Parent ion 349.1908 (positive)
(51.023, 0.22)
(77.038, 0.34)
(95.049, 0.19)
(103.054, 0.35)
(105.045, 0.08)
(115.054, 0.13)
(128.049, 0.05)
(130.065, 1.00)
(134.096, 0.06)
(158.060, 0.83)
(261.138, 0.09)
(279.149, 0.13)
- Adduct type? [M+H]+
- Formula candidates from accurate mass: C22H24N2O2 (-0.7 ppm), C19H28ClF3 (+1.0 ppm), C14H28N4O4S (+1.1 ppm), C11H27ClF2N6O2 (-4.8 ppm); 20 CHNOPSFCl formulas within 5 ppm
- So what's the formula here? C22H24N2O2
- Assigned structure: CCCC(=O)N(Cc1cc2ccccc2[nH]c1=O)c1ccc(C)c(C)c1
- Instrument: Orbitrap ID-X, MSn scans merged into one pseudo-MS2
- Which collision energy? NCE 20/30/40/60 merged
